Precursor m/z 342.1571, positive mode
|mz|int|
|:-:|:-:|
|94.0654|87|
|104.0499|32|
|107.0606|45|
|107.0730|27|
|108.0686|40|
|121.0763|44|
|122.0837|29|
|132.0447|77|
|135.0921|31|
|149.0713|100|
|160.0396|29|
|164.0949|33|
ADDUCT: [M+H]+
FORMULA: C17H19N5O3
SMILES: C1C(OC)C(c2cn(C)nn2)CN1C(=O)COc1ccccc1C#N
INSTRUMENT: Bruker timsTOF Pro 2
COLLISION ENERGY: 40 eV
CCS: 175.7
